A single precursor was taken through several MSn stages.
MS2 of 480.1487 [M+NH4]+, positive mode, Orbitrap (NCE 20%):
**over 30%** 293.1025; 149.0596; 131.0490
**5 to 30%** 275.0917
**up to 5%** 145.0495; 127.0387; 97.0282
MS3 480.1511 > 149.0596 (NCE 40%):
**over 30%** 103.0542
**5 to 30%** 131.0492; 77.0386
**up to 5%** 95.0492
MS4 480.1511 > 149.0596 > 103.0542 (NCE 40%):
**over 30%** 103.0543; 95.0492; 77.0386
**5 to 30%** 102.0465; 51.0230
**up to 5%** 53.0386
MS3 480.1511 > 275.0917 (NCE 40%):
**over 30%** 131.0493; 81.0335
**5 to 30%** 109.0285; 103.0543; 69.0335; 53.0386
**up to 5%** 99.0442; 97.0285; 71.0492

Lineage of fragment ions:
C22H26NO11+ -(C13H17NO9)-> C9H9O2+ -(CH2O2)-> C8H7+
C22H26NO11+ -(C7H11NO6)-> C15H15O5+
{"formula": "C22H22O11", "class": "Phenylpropanoids and polyketides / Tannins", "smiles": "O=C(C=Cc1ccccc1)OCC1OC(OC(=O)c2cc(O)c(O)c(O)c2)C(O)C(O)C1O", "name": "1-O-Galloyl-6-O-cinnamoylglucose"}
